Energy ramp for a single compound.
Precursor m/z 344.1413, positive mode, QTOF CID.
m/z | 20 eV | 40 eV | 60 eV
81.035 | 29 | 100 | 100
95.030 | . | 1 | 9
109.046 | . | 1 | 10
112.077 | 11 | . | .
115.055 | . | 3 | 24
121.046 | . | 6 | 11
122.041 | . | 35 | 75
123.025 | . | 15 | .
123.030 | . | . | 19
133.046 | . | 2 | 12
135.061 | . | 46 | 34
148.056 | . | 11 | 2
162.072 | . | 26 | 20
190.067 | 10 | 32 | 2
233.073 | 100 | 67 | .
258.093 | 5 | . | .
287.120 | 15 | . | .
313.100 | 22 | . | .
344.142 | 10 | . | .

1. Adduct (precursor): [M+H]+
2. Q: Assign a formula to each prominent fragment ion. 313.100 C17H14FN2O3+; 233.073 C12H10FN2O2+; 190.067 C11H9FNO+; 162.072 C10H9FN+; 148.056 C9H7FN+; 123.030 C6H5NO2+; 112.077 C6H10NO+
3. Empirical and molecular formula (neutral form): C18H18FN3O3
4. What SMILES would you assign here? CN(Cc1ccco1)C(=O)NCCc1coc(-c2ccc(F)cc2)n1
